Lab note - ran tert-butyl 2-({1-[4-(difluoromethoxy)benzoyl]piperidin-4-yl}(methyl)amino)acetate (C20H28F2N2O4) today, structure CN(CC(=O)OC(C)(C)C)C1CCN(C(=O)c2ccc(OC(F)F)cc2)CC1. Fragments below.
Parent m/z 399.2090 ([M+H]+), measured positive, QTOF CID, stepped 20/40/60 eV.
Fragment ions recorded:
	121.0290 21%
	171.0264 100%
	254.0995 23%
	343.1484 69%
